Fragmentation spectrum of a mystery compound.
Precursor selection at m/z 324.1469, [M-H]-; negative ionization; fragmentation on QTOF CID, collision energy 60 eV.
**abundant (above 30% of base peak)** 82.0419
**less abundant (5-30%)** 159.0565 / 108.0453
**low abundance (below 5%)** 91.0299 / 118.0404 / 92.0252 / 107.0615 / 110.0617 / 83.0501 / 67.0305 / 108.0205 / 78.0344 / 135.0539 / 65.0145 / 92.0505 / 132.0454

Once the [M-H]- adduct is accounted for, M = 324.1469 + 1.0073 = 325.1542 Da.
30 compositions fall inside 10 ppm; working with C17H19N5O2 (+0.9 ppm; RDBE 11).
How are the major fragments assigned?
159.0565 C9H7N2O-, loss of C8H11N3O
118.0404 C6H4N3-, loss of C11H14N2O2
107.0615 C6H7N2-, loss of C11H11N3O2
92.0252 C4H2N3-, loss of C13H16N2O2
82.0419 C3H4N3-, loss of C14H14N2O2
Bond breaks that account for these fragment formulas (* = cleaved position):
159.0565 *c1ccnn1Cc1ccc(C)o1
107.0615 *NC(*)c1ccncc1
92.0252 *Cn1nccc1N*
82.0419 *Nc1ccnn1*
Final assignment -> 3-{1-[(5-methylfuran-2-yl)methyl]-1H-pyrazol-5-yl}-1-[1-(pyridin-4-yl)ethyl]urea, C17H19N5O2, Cc1ccc(Cn2nccc2NC(=O)NC(C)c2ccncc2)o1
